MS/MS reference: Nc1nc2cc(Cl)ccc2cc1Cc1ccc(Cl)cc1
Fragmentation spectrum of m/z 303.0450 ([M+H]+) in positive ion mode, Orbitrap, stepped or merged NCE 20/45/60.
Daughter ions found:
<pre>
125.0153   5
156.0678   5
162.0101   5
164.0258   7
180.0208   5
191.0369   45
216.0806   27
225.0103   5
251.0494   30
286.0192   7
303.0454   100
</pre>
